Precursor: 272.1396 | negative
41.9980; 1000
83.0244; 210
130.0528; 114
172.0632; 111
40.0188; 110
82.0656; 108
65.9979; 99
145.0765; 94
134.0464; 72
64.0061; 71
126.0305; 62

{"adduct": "[M-H]-", "formula": "C15H19N3O2", "smiles": "CC(Nc1cc(=O)n(C(C)C)c(=O)[nH]1)c1ccccc1", "name": "Mavacamten", "instrument": "Orbitrap ID-X", "collision_energy": "NCE 60%"}
